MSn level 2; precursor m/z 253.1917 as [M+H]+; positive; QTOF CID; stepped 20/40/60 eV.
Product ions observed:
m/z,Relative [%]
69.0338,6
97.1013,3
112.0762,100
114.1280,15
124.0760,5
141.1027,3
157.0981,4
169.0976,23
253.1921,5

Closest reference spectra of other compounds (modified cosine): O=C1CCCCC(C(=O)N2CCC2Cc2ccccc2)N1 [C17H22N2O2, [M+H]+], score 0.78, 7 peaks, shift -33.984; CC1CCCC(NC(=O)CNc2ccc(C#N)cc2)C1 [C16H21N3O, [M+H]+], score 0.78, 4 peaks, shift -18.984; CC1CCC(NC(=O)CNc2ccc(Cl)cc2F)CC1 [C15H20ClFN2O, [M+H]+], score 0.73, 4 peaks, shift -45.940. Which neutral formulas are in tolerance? C11H25FN2O3 (-2.0 ppm), C14H24N2O2 (+2.6 ppm), C9H25ClN6 (+6.0 ppm); 5 CHNOPSFCl formulas within 10 ppm. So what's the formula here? C14H24N2O2. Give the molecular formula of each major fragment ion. 169.0976 C8H13N2O2+; 114.1280 C7H16N+; 112.0762 C6H10NO+. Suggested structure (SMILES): CC1CC(=O)NC(C(=O)NC2C(C)(C)C2(C)C)C1.
